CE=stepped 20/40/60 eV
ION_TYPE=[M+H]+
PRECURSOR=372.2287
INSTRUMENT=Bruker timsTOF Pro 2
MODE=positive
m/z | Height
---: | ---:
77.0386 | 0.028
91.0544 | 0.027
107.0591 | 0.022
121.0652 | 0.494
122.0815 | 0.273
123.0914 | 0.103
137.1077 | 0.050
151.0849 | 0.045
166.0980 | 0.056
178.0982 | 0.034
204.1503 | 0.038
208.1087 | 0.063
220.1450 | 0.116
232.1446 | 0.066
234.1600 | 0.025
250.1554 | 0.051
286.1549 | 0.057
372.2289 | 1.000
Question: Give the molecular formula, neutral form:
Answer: C21H29N3O3
Question: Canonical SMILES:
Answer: COc1ccc(CN(C(=O)c2ccnc(N(C)C)c2)C(CO)C(C)C)cc1
